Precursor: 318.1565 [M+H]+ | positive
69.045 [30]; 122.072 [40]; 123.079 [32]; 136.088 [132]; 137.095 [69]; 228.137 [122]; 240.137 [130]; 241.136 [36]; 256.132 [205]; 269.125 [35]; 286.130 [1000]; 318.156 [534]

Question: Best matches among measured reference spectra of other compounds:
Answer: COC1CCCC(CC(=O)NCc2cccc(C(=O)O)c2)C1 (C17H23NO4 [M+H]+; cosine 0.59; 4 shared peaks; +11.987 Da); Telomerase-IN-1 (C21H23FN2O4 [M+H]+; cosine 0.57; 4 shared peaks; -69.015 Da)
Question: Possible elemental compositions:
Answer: C14H27Cl2F2N (+1.1 ppm), C15H19N5O3 (+1.4 ppm), C11H24FNO8 (+2.0 ppm), C12H23ClF3N3O (+3.3 ppm), C15H24FNO3S (+9.9 ppm); 31 CHNOPSFCl formulas within 10 ppm
Question: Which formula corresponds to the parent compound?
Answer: C15H19N5O3
Question: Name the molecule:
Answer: 2-(methoxymethyl)-N-(3-methyl-4-nitrophenyl)-5H,6H,7H,8H-[1,2,4]triazolo[1,5-a]pyridin-6-amine
Question: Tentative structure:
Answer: COCc1nc2n(n1)CC(Nc1ccc([N+](=O)[O-])c(C)c1)CC2
Question: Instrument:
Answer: Bruker timsTOF Pro 2
Question: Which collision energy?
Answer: 20 eV
Question: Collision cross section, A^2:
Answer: 183.4
